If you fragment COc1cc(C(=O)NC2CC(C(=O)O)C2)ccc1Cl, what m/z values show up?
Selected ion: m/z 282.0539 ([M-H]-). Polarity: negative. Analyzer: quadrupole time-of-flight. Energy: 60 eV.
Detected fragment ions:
strong: 125.9890 [C6H3ClO-] / 172.0394 / 179.9851 [C8H3ClNO2-] / 192.9944 [C9H4ClNO2-] / 194.0008 [C9H5ClNO2-] | medium: 91.0188 [C6H3O-] / 118.0308 [C7H4NO-] / 129.0228 [C8H3NO-] / 130.0294 [C8H4NO-] / 131.0399 [C8H5NO-] / 150.0130 [C8H5ClN-] / 164.9983
Collision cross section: 164.1
